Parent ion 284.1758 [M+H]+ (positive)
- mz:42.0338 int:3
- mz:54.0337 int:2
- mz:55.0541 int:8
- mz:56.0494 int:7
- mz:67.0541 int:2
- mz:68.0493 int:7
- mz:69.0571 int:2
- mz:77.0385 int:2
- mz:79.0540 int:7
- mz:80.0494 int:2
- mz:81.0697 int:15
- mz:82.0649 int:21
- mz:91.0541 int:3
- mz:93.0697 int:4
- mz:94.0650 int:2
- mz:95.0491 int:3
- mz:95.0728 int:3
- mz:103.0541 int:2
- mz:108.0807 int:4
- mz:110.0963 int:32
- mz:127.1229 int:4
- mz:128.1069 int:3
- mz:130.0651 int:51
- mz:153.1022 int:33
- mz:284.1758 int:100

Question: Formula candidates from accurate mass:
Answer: C17H21N3O (+0.2 ppm), C7H19F2N9O (+1.6 ppm), C9H25N5O3S (+2.5 ppm); 6 CHNOPSFCl formulas within 5 ppm
Question: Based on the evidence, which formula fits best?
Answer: C17H21N3O
Question: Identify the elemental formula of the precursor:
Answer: C17H22N3O+
Question: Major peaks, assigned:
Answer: 153.1022 C8H13N2O+; 130.0651 C9H8N+; 110.0963 C7H12N+; 82.0649 C5H8N+; 81.0697 C6H9+
Question: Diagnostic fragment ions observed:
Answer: 130.0651 = indolylmethyl (quinolinium)
Question: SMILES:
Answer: O=C(Cc1c[nH]c2ccccc12)NC1CN2CCC1CC2
Question: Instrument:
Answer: Orbitrap ID-X, MSn scans merged into one pseudo-MS2
Question: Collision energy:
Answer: NCE 20/30/40/60 merged
